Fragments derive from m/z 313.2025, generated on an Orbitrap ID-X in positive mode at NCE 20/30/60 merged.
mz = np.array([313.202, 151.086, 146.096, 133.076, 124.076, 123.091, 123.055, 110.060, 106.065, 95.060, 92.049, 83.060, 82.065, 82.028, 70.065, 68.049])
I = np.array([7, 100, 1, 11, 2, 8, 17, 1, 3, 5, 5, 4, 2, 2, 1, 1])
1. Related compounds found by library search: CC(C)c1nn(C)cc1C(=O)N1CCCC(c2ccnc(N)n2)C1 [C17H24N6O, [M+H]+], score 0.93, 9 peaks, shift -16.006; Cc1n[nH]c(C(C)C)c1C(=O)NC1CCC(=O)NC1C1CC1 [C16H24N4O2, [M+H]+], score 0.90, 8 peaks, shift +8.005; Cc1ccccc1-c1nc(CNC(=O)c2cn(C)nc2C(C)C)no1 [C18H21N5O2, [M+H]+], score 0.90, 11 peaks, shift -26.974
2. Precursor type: [M+H]+
3. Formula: C18H24N4O
4. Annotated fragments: 151.086 C8H11N2O+, 133.076 C8H9N2+, 123.091 C7H11N2+, 95.060 C5H7N2+, 92.049 C6H6N+, 83.060 C4H7N2+
5. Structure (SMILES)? CC(C)c1nn(C)cc1C(=O)N1CC(N)C(c2ccccc2)C1
6. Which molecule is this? (3S,4R)-1-[1-methyl-3-(propan-2-yl)-1H-pyrazole-4-carbonyl]-4-phenylpyrrolidin-3-amine
